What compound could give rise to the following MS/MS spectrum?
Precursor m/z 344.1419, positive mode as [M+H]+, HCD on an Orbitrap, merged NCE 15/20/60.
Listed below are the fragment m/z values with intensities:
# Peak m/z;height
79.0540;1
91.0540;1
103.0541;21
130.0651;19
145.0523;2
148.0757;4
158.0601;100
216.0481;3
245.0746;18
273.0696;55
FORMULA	C18H21N3O2S
SMILES	C1(CNC(=O)C2CSCN2C(=O)c2cc3cccc(C)c3[nH]2)CC1
